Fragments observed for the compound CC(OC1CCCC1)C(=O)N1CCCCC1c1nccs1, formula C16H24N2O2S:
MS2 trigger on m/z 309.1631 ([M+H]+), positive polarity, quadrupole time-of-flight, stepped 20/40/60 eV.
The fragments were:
70.066 : 0.08 C4H8N+,
84.081 : 0.76 C5H10N+,
86.007 : 0.31 C3H4NS+,
95.086 : 0.16 C7H11+,
98.007 : 0.06 C4H4NS+,
110.097 : 0.14 C7H12N+,
152.053 : 0.27 C8H10NS+,
169.080 : 0.58 C8H13N2S+,
195.095 : 0.29 C10H15N2S+,
223.090 : 0.11 C11H15N2OS+,
241.101 : 1.00 C11H17N2O2S+,
309.163 : 0.26 C16H25N2O2S+
